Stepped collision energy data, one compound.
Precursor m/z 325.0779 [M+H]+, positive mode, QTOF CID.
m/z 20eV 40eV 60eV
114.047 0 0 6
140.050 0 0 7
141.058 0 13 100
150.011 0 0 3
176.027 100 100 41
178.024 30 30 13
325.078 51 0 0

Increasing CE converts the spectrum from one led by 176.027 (C10H7ClN+) to one led by 141.058 (C10H7N+).
Q: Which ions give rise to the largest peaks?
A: 176.027 C10H7ClN+, 141.058 C10H7N+
Q: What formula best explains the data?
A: C15H17ClN2O2S
Q: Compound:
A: 4-[(5-chloroquinolin-8-yl)methyl]-2-methyl-1lambda6-thiomorpholine-1,1-dione
Q: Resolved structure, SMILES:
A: CC1CN(Cc2ccc(Cl)c3cccnc23)CCS1(=O)=O
